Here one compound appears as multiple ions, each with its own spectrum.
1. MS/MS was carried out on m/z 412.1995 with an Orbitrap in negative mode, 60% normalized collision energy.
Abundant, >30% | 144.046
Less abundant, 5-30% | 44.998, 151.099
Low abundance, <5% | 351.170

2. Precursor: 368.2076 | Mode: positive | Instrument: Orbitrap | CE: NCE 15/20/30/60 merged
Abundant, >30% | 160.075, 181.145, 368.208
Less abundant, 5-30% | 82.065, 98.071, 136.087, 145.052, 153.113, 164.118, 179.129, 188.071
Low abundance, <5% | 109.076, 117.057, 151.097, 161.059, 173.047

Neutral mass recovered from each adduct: 367.2013 from 412.1995 as [M+HCOO]-; 367.2003 from 368.2076 as [M+H]+.
Formula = C20H25N5O2
Fragments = from the [M+H]+ precursor, 188.071 C11H10NO2+, 181.145 C9H17N4+, 160.075 C10H10NO+, 98.071 C4H8N3+, 82.065 C5H8N+
Smiles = CCn1cnnc1C1CCN(C(=O)Cc2c[nH]c3ccc(OC)cc23)CC1
